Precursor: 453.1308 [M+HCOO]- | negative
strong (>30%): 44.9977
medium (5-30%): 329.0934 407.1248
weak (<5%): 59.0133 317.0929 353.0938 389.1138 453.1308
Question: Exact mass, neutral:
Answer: 408.1340
Question: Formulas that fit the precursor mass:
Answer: C21H25ClO6 (-3.4 ppm), C15H23ClF2N6OS (+3.8 ppm), C12H26FN2O10P (+4.1 ppm); 93 CHNOPSFCl formulas within 5 ppm
Question: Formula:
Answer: C21H25ClO6
Question: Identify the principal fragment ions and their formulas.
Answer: 407.1248 C21H24ClO6-; 329.0934 C19H18ClO3-; 59.0133 C2H3O2-
Question: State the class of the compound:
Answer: Organic oxygen compounds > Organooxygen compounds > Carbohydrates and carbohydrate conjugates
Question: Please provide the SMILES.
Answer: CCOc1ccc(Cc2cc(C3OC(CO)C(O)C(O)C3O)ccc2Cl)cc1
Question: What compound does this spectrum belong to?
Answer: Dapagliflozin
Question: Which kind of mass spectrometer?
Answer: Orbitrap ID-X
Question: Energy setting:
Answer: 20% (normalized)
